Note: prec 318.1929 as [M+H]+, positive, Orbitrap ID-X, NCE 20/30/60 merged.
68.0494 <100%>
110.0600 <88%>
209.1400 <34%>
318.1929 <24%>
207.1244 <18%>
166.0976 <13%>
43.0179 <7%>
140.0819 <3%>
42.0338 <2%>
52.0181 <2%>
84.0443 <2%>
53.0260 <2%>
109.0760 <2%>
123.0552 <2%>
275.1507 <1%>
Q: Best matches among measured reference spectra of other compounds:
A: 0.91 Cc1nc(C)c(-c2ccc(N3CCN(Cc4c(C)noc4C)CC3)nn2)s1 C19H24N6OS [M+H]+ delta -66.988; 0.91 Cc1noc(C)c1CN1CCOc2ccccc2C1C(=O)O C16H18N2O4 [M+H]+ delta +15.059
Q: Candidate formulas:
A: C8H25ClFN9O (+0.5 ppm), C16H23N5O2 (+1.4 ppm), C13H24FN5O3 (-2.2 ppm), C13H27ClF3N3 (+3.4 ppm), C15H28ClN3O2 (-4.4 ppm); 9 CHNOPSFCl formulas within 5 ppm
Q: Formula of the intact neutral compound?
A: C16H23N5O2
Q: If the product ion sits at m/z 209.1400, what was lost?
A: C6H7NO
Q: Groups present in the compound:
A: methoxy; tertiary amine; piperazine; pyrimidine
Q: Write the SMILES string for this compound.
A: COc1cc(C)nc(N2CCN(Cc3c(C)noc3C)CC2)n1
